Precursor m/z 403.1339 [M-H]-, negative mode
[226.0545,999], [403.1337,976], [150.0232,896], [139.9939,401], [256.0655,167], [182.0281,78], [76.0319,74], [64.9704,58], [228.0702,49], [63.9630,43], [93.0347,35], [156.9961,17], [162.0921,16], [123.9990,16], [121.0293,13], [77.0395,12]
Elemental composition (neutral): C20H24N2O5S
Assigned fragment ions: 226.0545 C10H12NO3S-, 150.0232 C4H8NO3S-, 139.9939 C6H4O2S-
Can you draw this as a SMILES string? COc1ccc(S(=O)(=O)N2CCOCC2)cc1C(=O)Nc1cc(C)cc(C)c1
What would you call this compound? N-(3,5-dimethylphenyl)-2-methoxy-5-(morpholine-4-sulfonyl)benzamide
Which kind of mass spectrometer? Bruker timsTOF Pro 2
Which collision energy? stepped 20/40/60 eV
CCS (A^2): 203.5
